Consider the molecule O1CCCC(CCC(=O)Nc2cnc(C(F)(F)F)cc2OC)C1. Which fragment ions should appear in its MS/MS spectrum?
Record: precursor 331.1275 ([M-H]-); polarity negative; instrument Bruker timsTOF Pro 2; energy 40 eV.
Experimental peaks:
[160.001]=2
[176.020]=31
[187.013]=2
[203.007]=100
[299.101]=37
Collision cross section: 176.9
